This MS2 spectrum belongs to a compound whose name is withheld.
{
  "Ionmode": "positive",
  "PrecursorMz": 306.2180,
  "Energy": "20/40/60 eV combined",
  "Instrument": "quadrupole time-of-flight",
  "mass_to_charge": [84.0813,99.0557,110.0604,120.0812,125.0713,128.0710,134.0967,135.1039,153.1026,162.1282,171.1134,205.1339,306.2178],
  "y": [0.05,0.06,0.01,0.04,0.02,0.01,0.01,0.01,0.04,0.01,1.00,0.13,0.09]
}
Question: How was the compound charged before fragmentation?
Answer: [M+H]+
Question: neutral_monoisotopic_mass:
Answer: 305.2103
Question: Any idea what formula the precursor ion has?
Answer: C17H28N3O2+
Question: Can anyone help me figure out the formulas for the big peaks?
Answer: 205.1339 C12H17N2O+; 171.1134 C8H15N2O2+; 153.1026 C8H13N2O+; 99.0557 C4H7N2O+; 84.0813 C5H10N+
Question: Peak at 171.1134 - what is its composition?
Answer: C8H15N2O2+
Question: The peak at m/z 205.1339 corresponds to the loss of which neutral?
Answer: C5H11NO
Question: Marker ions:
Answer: 84.0813 = tetrahydropyridinium (piperidine type)
Question: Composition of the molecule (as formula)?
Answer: C17H27N3O2
Question: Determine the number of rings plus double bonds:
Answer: 6
Question: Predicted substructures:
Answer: alcohol; aniline nitrogen; urea; benzene ring; piperidine
Question: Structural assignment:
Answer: CCN(CCNC(=O)N1CCC(O)CC1)c1ccccc1C
